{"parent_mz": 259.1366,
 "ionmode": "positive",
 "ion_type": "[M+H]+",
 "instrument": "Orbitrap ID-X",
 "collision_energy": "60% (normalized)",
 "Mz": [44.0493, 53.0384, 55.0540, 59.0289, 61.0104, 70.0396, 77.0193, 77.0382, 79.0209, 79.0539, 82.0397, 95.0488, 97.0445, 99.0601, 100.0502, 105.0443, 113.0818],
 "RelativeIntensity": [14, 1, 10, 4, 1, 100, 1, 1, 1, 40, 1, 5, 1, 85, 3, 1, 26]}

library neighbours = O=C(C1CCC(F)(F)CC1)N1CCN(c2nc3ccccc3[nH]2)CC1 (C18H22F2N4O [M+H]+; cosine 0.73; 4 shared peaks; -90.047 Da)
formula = C11H16F2N4O
fragments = 113.0818 C4H9N4+; 99.0601 C6H8F+; 79.0539 C6H7+; 70.0396 C2H4N3+; 44.0493 C2H6N+
smiles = CN(Cc1ncn[nH]1)C(=O)C1CCC(F)(F)CC1
name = 4,4-difluoro-N-methyl-N-[(4H-1,2,4-triazol-3-yl)methyl]cyclohexane-1-carboxamide
